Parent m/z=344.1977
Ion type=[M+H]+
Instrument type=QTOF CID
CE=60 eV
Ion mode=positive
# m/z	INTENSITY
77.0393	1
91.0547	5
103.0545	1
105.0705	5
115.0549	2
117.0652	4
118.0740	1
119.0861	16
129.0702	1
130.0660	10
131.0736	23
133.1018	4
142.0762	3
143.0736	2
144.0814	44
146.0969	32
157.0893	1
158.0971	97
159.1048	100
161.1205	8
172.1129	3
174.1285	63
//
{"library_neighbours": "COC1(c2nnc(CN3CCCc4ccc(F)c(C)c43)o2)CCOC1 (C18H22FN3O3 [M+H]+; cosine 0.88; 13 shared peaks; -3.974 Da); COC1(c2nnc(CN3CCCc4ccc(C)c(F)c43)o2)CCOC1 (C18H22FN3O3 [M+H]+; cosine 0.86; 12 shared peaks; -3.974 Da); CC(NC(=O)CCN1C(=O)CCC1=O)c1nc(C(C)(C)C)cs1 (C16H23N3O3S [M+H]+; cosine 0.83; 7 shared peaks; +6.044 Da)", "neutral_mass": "343.1896", "formula": "C19H25N3O3", "precursor_ion": "C19H26N3O3+", "fragments": "174.1285 C12H16N+; 159.1048 C11H13N+; 158.0971 C11H12N+; 146.0969 C10H12N+; 144.0814 C10H10N+", "rdbe": "9", "groups": "methoxy; aniline nitrogen; benzene ring", "smiles": "COC1(c2nnc(CN3CCCc4ccc(C)c(C)c43)o2)CCOC1"}
